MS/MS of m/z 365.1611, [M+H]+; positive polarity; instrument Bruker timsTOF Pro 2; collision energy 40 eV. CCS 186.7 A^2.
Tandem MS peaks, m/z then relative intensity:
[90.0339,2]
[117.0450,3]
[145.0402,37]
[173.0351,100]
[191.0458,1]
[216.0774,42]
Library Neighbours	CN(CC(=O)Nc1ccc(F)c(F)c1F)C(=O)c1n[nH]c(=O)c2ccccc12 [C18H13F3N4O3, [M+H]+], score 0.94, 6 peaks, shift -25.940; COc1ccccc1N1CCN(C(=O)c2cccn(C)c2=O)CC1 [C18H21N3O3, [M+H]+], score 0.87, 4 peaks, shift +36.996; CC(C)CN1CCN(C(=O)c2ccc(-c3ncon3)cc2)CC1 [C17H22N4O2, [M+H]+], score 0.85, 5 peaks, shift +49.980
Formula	C20H20N4O3
Fragments	216.0774 C11H10N3O2+; 173.0351 C9H5N2O2+; 145.0402 C8H5N2O+; 117.0450 C7H5N2+
Smiles	Cc1ccc(C)c(NC(=O)CN(C)C(=O)c2n[nH]c(=O)c3ccccc23)c1
